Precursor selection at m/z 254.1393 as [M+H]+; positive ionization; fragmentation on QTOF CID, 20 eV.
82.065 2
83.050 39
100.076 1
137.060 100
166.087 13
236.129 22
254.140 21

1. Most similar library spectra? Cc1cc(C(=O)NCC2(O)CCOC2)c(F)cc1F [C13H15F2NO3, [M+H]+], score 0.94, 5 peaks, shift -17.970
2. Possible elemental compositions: C13H19NO4 (+2.4 ppm), C11H24FNS2 (-5.5 ppm), C7H20N5O3P (+6.5 ppm), C11H16FN5O (-7.4 ppm), C14H20FNS (+7.8 ppm); 9 CHNOPSFCl formulas within 10 ppm
3. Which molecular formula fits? C13H19NO4
4. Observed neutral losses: H2O (water) to 236.129
5. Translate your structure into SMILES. C1COCC1(O)CNC(=O)c1cc(C)c(CC)o1
